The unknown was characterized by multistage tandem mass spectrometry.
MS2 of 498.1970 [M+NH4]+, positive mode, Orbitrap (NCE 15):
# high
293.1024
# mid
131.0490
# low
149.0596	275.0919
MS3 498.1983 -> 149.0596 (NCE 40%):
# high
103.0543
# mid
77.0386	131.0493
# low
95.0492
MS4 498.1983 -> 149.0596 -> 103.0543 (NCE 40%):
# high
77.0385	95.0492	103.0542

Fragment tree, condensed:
C23H32NO11+ -(C14H23NO9)-> C9H9O2+ -(CH2O2)-> C8H7+
FORMULA	C23H28O11
SMILES	c1ccccc1C=CC(=O)OC1C(OC2CC(C(=O)OC)=CC(O)C2O)OC(CO)C(O)C1O
